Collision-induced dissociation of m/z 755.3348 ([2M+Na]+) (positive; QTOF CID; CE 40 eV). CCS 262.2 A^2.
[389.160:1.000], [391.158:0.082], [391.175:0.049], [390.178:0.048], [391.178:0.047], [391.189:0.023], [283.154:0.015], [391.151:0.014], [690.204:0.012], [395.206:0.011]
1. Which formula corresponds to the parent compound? C17H26N4O3S
